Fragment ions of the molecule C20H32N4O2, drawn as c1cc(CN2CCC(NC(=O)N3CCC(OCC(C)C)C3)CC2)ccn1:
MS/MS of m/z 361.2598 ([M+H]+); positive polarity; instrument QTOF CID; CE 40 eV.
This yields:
strong (>30%): 175.124 218.130
medium (5-30%): 70.066 92.050 121.077 144.139 173.108
weak (<5%): 80.050 86.024 114.055 139.087 147.092 170.118 190.098
Collision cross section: 193.6
